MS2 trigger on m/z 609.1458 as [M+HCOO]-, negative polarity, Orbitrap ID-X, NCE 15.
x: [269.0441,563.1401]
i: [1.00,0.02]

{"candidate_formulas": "C26H28O14 (-0.5 ppm), C21H31F3O12S (-2.2 ppm), C16H29FN6O13S (-3.8 ppm), C39H20F4 (-4.5 ppm); 390 CHNOPSFCl formulas within 5 ppm", "formula": "C26H28O14", "precursor_ion": "C27H29O16-", "class": "Isoflavonoids / Isoflavonoid O-glycosides", "smiles": "C1OC(OCC2OC(Oc3cc(O)c4c(=O)c(-c5ccc(O)cc5)coc4c3)C(O)C(O)C2O)C(O)C1(O)CO", "name": "Ambocin", "main_family": "Fabaceae"}
